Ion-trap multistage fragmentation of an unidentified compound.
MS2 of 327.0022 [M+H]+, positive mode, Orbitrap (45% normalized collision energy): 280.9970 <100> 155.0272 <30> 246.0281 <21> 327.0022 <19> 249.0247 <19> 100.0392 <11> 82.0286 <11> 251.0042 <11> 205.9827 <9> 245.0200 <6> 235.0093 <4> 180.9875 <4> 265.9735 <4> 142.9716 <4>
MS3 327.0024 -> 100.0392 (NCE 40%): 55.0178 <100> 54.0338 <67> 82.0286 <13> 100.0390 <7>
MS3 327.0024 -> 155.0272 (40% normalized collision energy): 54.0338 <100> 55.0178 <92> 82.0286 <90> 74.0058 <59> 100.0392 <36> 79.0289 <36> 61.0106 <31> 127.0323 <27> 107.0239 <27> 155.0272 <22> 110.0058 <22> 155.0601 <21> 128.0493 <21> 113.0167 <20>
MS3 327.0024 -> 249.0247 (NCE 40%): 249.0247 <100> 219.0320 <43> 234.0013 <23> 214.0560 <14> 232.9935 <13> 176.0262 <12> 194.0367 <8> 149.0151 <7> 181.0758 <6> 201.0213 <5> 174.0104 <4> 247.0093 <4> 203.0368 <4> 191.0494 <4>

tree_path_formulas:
C13H12ClN2O2S2+ -(C7H5ClOS)-> C6H7N2OS+
What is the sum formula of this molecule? C13H11ClN2O2S2. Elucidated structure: CSc1ncc(CC(=O)O)c(Sc2ccc(Cl)cc2)n1. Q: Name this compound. [4-[(4-chlorophenyl)sulfanyl]-2-(methylsulfanyl)-5-pyrimidinyl]acetic acid.
